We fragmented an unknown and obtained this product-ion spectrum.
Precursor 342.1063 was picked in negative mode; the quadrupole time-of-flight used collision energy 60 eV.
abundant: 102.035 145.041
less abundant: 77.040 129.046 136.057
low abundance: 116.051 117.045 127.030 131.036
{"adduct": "[M-H]-", "neutral_mass": "343.1132", "precursor_ion": "C18H14F2N3O2-", "fragments": "145.041 C8H5N2O-, 129.046 C8H5N2-, 102.035 C7H4N-", "formula": "C18H15F2N3O2", "rdbe": "12", "groups": "amide, benzene ring", "smiles": "CC(F)(F)c1cccc(NC(=O)Cn2ncc(=O)c3ccccc32)c1"}
